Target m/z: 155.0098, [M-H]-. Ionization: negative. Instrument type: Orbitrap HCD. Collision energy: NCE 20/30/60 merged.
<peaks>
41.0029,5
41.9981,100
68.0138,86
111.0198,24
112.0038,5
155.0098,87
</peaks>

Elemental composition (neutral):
C5H4N2O4
Which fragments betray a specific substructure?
41.9981 = cyanate
What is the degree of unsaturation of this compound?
5
Elucidated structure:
O=C(O)c1c[nH]c(=O)[nH]c1=O
Annotated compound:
2,4-Dihydroxypyrimidine-5-carboxylic acid
Anyone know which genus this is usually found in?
Stevia
